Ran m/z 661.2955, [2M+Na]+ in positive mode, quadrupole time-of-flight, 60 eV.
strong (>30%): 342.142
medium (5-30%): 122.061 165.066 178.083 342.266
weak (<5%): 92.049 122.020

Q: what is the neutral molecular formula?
C16H21N3O4
Top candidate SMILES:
C(=O)(NCc1ncccc1OC)c1cc(COC(C)(C)C)on1
